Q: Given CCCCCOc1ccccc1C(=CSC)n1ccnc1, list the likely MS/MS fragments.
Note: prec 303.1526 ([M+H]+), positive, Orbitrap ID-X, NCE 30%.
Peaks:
minor (0-5%): [62.0181; 117.0699; 131.0488; 145.0644; 207.1201; 303.1537]
intermediate (5-30%): [41.0384; 43.0540; 61.0103; 71.0851; 187.1116]
dominant (30-100%): [69.0443; 137.0417; 165.0366]
